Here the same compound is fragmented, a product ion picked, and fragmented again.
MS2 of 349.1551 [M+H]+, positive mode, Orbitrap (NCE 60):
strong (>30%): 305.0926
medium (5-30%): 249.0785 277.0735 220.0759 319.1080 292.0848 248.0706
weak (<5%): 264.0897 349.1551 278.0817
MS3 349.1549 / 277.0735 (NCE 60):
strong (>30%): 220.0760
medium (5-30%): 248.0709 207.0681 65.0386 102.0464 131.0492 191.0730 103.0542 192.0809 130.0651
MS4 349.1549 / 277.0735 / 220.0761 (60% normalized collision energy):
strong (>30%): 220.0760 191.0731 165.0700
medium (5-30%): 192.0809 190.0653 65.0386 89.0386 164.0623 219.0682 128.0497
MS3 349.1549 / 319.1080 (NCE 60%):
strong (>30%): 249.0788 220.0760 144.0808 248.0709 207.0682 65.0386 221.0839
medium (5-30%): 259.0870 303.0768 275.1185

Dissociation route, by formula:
C21H21N2O3+, minus C4H10N gives C17H11NO3+, minus C2HO2 gives C15H10NO+
C21H21N2O3+, minus C2H6 gives C19H15N2O3+
1. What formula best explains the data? C21H20N2O3
2. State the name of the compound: EMI56
3. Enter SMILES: c12cc(N(CC)CC)c(C)cc1cc(-c1nc3ccccc3o1)c(=O)o2
